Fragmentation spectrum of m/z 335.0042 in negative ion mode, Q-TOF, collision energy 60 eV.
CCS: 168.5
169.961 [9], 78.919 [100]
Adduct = [M-H]-
Neutral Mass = 336.0110
Formula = C14H13BrN2O3
Fragments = 169.961 C6H5BrN-, 78.919 Br-
Diagnostic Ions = 78.919 = bromide
Smiles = O=C(CCNC(=O)c1ccco1)Nc1cccc(Br)c1
